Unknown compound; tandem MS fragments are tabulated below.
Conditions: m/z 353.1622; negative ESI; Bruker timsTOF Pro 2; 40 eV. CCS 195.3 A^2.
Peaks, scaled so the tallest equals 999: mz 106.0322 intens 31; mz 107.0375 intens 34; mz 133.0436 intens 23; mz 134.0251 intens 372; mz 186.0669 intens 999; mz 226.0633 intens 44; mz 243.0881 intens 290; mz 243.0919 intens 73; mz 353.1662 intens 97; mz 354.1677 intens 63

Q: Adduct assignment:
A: [M-H]-
Q: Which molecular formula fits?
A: C19H22N4O3
Q: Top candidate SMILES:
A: O=C(CN1CCCCCCC1=O)Nc1ccc(Oc2cnccn2)cc1
Q: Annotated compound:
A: 2-(2-oxoazocan-1-yl)-N-[4-(pyrazin-2-yloxy)phenyl]acetamide
